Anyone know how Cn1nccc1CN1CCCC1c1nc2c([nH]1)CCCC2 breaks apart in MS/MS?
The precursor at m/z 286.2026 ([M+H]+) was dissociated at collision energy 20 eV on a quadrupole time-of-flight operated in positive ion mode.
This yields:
286.2030	100
164.1186	80
123.0920	42
95.0609	20
217.1456	8
175.1234	7
163.1235	6
CCS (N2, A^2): 164.1
